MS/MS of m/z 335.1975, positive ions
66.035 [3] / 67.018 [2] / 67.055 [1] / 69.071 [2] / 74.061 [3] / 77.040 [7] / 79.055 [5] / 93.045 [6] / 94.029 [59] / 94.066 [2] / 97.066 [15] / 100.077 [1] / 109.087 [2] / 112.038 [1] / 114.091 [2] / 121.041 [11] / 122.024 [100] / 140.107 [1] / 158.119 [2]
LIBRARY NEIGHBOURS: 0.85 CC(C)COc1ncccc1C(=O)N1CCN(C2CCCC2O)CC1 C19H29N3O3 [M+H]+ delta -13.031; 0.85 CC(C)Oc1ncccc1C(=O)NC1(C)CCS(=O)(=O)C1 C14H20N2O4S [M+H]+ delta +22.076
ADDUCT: [M+H]+
CANDIDATE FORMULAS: C15H27FN2O5 (-0.5 ppm), C18H32ClFS (+1.5 ppm), C18H26N2O4 (+2.9 ppm), C16H31FN2S2 (-3.1 ppm), C15H30N2O4S (-7.2 ppm); 28 CHNOPSFCl formulas within 10 ppm
FORMULA: C18H26N2O4
SMILES: CC(C)COc1ncccc1C(=O)N1CCOC2(CCCOC2)C1
NAME: 4-[2-(2-methylpropoxy)pyridine-3-carbonyl]-1,8-dioxa-4-azaspiro[5.5]undecane
INSTRUMENT: Bruker timsTOF Pro 2
COLLISION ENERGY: 60 eV
CCS: 178.8
